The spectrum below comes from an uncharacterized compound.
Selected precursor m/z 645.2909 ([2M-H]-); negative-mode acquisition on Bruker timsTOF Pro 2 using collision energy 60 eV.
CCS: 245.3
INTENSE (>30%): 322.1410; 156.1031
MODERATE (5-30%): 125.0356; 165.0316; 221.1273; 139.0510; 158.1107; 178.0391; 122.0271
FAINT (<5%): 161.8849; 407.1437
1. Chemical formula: C15H21N3O5
2. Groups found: carboxylic acid, amide, piperidine, pyrimidine
3. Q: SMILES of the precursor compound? n1(CC(=O)N2CCCC(CCC(=O)O)C2)ccc(=O)n(C)c1=O
4. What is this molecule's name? 3-{1-[2-(3-methyl-2,4-dioxo-1,2,3,4-tetrahydropyrimidin-1-yl)acetyl]piperidin-3-yl}propanoic acid
